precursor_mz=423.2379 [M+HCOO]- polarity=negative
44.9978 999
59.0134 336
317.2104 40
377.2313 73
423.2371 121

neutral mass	378.2406
formula	C22H34O5
class	Prenol lipids / Terpene lactones
np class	Terpenoids > Diterpenoids
smiles	CC(=O)OC1CC(C)C(O)(CCC2=CC(=O)OC2)C2(C)CCCC(C)(C)C12
name	vitexilactone
main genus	Vitex
instrument	Orbitrap ID-X
collision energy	stepped or merged NCE 15/20/60
